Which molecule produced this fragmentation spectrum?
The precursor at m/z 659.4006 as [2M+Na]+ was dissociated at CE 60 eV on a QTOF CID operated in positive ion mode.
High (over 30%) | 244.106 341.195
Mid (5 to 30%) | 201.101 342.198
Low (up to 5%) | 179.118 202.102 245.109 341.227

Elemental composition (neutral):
C17H26N4O2
double_bond_equivalents:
7
2D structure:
COCCn1cc2c(n1)C(NC(=O)N1CCC=C(C)C1)CCC2
Compound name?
N-[2-(2-methoxyethyl)-4,5,6,7-tetrahydro-2H-indazol-7-yl]-5-methyl-1,2,3,6-tetrahydropyridine-1-carboxamide
